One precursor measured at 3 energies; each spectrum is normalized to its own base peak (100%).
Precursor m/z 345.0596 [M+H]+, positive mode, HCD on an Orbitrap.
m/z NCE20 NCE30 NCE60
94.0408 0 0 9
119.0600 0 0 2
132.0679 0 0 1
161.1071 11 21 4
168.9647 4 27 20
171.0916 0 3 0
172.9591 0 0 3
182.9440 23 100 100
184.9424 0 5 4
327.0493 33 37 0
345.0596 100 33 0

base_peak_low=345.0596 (C17H18BrN2O+); base_peak_high=182.9440 (C7H4BrO+)
Main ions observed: 327.0493 C17H16BrN2+, 182.9440 C7H4BrO+, 161.1071 C10H13N2+
Proposed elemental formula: C17H17BrN2O
Compound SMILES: O=C(Nc1ccccc1N1CCCC1)c1ccccc1Br
